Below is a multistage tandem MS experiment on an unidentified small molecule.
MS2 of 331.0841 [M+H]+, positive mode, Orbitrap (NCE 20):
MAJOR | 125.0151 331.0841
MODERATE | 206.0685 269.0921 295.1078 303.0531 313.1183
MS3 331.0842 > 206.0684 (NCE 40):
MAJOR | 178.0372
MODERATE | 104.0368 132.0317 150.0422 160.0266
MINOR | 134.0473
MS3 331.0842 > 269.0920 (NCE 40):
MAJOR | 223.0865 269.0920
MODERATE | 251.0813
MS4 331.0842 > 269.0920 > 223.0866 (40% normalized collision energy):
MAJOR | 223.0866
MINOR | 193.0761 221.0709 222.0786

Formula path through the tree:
C17H16ClN2O3+ -(C7H6Cl)-> C10H10N2O3+
C17H16ClN2O3+ -(C2H3Cl)-> C15H13N2O3+ -(CH2O2)-> C14H11N2O+
So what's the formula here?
C17H15ClN2O3
SMILES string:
CCOC(=O)c1cn2cccc(OCc3ccc(Cl)cc3)c2n1
